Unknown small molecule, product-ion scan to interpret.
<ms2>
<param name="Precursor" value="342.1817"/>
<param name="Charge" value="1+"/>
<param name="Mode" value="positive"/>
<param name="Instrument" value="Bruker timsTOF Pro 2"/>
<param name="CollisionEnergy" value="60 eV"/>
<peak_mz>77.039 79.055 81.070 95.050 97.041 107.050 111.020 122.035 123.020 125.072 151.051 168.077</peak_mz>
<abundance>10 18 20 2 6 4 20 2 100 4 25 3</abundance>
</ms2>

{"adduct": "[M+H]+", "formula": "C19H23N3O3", "smiles": "O=C(NC1CCC(Oc2ccccc2)CC1)c1cnn2c1OCCC2"}
